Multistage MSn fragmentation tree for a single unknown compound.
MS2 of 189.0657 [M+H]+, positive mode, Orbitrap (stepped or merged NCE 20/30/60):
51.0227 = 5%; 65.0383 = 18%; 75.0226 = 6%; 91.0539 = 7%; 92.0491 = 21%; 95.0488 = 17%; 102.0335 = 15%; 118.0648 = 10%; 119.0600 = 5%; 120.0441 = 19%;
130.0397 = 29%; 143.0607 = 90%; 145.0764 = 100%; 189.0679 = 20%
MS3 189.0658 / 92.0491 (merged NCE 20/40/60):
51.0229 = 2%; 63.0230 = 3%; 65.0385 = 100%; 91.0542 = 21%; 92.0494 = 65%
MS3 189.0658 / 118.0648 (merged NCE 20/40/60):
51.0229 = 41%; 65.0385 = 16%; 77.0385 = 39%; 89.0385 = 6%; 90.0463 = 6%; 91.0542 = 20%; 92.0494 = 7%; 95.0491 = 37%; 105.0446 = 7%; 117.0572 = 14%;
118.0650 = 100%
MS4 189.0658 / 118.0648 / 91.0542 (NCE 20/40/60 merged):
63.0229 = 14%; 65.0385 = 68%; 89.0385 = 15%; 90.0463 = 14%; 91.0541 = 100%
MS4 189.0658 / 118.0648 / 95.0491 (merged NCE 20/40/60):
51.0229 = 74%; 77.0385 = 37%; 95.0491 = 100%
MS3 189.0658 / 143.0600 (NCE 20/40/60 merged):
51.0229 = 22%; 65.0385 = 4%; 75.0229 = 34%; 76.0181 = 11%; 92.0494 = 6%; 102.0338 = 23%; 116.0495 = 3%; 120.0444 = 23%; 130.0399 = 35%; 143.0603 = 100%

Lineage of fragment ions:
C10H9N2O2+, minus CH2O2 gives C9H7N2+
Formula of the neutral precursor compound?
C10H8N2O2
What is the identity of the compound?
3-methylquinoxaline-2-carboxylic acid
Inferred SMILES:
Cc1nc2ccccc2nc1C(=O)O
